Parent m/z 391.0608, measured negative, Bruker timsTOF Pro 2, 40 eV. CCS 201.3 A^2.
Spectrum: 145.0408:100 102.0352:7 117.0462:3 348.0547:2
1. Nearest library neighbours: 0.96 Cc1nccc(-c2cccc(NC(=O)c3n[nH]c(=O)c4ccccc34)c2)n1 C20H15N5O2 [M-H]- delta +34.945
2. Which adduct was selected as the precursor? [M-H]-
3. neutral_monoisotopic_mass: 392.0676
4. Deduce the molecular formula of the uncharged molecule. C20H13ClN4O3
5. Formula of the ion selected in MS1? C20H12ClN4O3-
6. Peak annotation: 145.0408 C8H5N2O-
7. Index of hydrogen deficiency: 16
8. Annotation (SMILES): O=C(Nc1ccc(Oc2ccc(Cl)cc2)nc1)c1n[nH]c(=O)c2ccccc12
